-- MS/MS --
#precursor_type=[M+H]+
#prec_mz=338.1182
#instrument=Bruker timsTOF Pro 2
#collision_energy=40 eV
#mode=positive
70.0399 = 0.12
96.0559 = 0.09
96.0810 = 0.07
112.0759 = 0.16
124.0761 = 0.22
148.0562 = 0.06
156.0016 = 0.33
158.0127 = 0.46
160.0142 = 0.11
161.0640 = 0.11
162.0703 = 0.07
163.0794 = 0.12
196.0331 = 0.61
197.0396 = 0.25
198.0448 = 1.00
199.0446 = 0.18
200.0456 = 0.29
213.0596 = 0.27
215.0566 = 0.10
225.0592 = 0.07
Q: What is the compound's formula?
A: C15H17ClFN5O
Q: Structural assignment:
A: CC(C(=O)NC1CCN(c2ccc(Cl)c(F)c2)C1)n1cncn1
Q: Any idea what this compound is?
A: N-[1-(4-chloro-3-fluorophenyl)pyrrolidin-3-yl]-2-(1H-1,2,4-triazol-1-yl)propanamide
